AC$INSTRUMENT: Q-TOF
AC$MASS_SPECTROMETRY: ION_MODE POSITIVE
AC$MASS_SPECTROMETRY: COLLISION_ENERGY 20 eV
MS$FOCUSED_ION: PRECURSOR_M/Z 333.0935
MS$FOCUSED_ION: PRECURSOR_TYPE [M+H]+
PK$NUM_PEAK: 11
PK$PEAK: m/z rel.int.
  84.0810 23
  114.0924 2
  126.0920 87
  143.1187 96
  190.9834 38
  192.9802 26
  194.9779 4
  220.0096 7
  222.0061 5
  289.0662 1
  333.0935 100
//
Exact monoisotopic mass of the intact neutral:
332.0858
Formula, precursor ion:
C15H20Cl2FN2O+
Interpreted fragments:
220.0096 C9H9Cl2FN+; 190.9834 C8H6Cl2F+; 143.1187 C7H15N2O+; 126.0920 C7H12NO+; 84.0810 C5H10N+
Note: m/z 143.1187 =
C7H15N2O+
Neutral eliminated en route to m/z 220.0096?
C6H11NO
List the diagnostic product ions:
84.0810 = tetrahydropyridinium (piperidine type)
Formula:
C15H19Cl2FN2O
Sum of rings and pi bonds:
6
Substructure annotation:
amide; secondary amine; benzene ring; piperidine; aryl fluoride; aryl chloride
What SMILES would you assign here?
CC(=O)N1CCC(NC(C)c2c(Cl)ccc(F)c2Cl)CC1
